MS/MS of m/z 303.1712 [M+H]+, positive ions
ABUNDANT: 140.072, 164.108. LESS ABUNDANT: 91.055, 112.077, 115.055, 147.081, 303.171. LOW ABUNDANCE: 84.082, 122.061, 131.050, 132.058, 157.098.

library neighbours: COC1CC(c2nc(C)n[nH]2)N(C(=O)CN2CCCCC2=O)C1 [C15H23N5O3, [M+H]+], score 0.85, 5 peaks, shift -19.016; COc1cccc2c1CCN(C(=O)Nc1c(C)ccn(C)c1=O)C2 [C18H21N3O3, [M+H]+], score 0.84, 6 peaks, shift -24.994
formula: C17H22N2O3
fragments: 164.108 C10H14NO+; 147.081 C10H11O+; 140.072 C7H10NO2+; 112.077 C6H10NO+; 91.055 C7H7+
diagnostic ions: 84.082 = tetrahydropyridinium (piperidine type)
smiles: COc1cccc(C2(NC(=O)C3CCN(C)C(=O)C3)CC2)c1
name: N-[1-(3-methoxyphenyl)cyclopropyl]-1-methyl-2-oxopiperidine-4-carboxamide
instrument: Bruker timsTOF Pro 2
collision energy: stepped 20/40/60 eV
ccs: 169.9
